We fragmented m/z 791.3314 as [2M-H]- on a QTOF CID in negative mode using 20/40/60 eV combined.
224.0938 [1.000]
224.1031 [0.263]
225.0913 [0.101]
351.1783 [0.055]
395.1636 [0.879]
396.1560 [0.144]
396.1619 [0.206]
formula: C22H24N2O5
precursor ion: C44H47N4O10-
fragments: 224.0938 C11H14NO4-
smiles: c1[nH]c2cccc(C)c2c1CC(=O)N(CC(=O)O)Cc1cc(OC)cc(OC)c1
